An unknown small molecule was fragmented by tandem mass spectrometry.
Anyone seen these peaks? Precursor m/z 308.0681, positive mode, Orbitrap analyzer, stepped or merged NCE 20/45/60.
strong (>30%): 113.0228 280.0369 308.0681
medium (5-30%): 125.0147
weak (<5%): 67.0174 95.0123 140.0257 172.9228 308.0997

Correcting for [M+H]+, the parent compound comes out at 308.0681 - 1.0073 = 307.0608 Da.
Of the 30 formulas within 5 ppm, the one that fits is C15H14ClNO4 (-1.0 ppm, RDBE 9).
The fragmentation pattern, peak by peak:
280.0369 C13H11ClNO4+, loss of ethylene (C2H4)
140.0257 C7H7ClN+, loss of C8H8O4
125.0147 C7H6Cl+, loss of C8H9NO4; chlorobenzyl
113.0228 C5H5O3+, loss of C10H10ClNO
Structure: CCOc1coc(C(=O)NCc2ccccc2Cl)cc1=O (C15H14ClNO4).
